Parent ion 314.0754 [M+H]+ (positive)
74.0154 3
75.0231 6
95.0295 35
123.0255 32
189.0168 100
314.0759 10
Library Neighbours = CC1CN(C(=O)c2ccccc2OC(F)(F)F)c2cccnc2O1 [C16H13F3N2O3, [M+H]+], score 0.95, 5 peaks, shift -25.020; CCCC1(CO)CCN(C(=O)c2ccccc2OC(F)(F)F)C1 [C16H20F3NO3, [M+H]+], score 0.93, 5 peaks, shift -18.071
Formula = C13H10F3N3O3
Precursor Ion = C13H11F3N3O3+
Smiles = Cn1ccnc(NC(=O)c2ccccc2OC(F)(F)F)c1=O
Name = N-(4-methyl-3-oxo-3,4-dihydropyrazin-2-yl)-2-(trifluoromethoxy)benzamide
Instrument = Bruker timsTOF Pro 2
Collision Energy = 20/40/60 eV combined
Ccs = 159.6
